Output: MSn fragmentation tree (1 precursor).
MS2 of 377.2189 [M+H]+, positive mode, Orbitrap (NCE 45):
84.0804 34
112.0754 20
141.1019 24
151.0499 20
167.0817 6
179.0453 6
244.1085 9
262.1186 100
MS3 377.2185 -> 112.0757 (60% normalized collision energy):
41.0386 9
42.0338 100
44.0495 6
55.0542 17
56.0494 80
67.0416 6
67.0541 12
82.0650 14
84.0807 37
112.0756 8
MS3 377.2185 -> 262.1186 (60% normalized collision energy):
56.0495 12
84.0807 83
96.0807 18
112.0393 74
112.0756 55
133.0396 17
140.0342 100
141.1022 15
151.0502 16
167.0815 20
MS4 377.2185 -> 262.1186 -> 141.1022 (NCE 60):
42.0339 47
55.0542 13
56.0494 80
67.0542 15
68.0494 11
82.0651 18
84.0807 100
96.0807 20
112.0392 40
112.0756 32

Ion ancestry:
C19H29N4O4+ -(C13H19N3O3)-> C6H10NO+
C19H29N4O4+ -(C6H13NO)-> C13H16N3O3+ -(C6H3NO2)-> C7H13N2O+
So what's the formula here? C19H28N4O4. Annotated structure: O=C(CNC(=O)c1ncccc1O)N1CCCC1CN1CC(C)OC(C)C1.
